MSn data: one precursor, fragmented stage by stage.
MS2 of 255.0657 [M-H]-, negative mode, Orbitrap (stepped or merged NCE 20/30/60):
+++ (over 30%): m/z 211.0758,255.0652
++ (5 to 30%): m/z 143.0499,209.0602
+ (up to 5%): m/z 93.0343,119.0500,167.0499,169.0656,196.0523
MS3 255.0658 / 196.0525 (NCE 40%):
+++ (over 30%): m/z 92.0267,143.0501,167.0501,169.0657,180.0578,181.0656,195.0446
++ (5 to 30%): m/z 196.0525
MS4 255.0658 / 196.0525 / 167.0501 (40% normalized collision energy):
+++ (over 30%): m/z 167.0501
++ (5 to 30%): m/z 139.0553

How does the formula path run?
C15H11O4-, minus C2H3O2 gives C13H8O2-, minus CHO gives C12H7O-
formula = C15H12O4
class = Benzopyrans / 2-benzopyrans
np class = Shikimates and Phenylpropanoids / Coumarins
smiles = C1(=O)OC(c2ccc(O)cc2)Cc2cccc(O)c21
name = Hydrangenol
main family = Hydrangeaceae
